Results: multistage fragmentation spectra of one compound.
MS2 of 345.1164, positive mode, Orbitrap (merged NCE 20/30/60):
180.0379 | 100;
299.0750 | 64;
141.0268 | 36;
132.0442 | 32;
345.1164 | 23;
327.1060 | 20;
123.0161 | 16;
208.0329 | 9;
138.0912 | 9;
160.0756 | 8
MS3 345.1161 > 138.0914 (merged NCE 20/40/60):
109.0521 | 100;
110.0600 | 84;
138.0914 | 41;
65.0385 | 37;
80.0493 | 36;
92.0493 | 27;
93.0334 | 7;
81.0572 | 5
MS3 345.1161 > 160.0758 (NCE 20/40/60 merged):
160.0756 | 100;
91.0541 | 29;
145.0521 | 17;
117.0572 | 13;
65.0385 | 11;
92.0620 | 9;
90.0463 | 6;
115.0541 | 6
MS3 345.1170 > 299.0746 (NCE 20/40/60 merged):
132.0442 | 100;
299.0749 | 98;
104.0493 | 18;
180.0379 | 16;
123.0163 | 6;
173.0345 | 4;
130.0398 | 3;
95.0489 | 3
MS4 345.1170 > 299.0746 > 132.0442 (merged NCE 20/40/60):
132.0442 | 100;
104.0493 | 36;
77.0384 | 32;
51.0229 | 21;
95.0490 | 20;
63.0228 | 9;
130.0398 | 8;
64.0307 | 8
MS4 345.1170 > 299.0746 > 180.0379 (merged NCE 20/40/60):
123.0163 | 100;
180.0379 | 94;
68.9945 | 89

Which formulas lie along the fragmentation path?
C14H16F3N4O3+ -(C6H4F3N3O2)-> C8H12NO+
C14H16F3N4O3+ -(C4H6F3N3O2)-> C10H10NO+
C14H16F3N4O3+ -(C2H6O)-> C12H10F3N4O2+ -(C4H4F3N3O)-> C8H6NO+
C14H16F3N4O3+ -(C2H6O)-> C12H10F3N4O2+ -(C7H5NO)-> C5H5F3N3O+
Precursor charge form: [M+H]+. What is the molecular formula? C14H15F3N4O3. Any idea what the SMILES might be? CCOc1ccccc1NC(=O)Cn1nc(C(F)(F)F)n(C)c1=O.
